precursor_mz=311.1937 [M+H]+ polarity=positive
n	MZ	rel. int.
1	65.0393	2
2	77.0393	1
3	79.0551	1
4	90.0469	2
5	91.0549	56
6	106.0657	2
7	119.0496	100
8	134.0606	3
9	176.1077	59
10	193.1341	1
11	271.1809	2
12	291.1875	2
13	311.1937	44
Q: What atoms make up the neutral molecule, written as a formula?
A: C17H24F2N2O
Q: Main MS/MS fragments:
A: 176.1077 C11H14NO+, 119.0496 C8H7O+
Q: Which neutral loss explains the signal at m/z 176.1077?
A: C6H11F2N
Q: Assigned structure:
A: CCCNC(=O)c1cccc(CNC2CC(CF)(CF)C2)c1
Q: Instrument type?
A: Bruker timsTOF Pro 2
Q: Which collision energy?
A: 20/40/60 eV combined
Q: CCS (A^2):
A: 184.3
